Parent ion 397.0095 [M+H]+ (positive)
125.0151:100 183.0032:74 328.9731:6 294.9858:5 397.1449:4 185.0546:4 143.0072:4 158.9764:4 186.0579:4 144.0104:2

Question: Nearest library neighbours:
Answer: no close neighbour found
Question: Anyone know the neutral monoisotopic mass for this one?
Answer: 396.0022
Question: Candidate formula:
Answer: C18H15Cl3N2S
Question: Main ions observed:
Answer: 328.9731 C15H12Cl3S+, 183.0032 C9H8ClS+, 158.9764 C7H5Cl2+, 125.0151 C7H6Cl+
Question: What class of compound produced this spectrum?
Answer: Benzenoids > Benzene and substituted derivatives > Halobenzenes
Question: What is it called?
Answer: sulconazole
Question: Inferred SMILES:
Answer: Clc1ccc(CSC(Cn2ccnc2)c2ccc(Cl)cc2Cl)cc1
Question: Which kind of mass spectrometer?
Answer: Orbitrap ID-X
Question: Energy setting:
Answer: 20% (normalized)
